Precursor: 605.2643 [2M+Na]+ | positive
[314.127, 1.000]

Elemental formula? C18H17N3O. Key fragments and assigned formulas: 314.127 C18H17N3NaO+. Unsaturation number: 12. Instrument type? Bruker timsTOF Pro 2. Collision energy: 40 eV. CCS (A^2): 252.4.
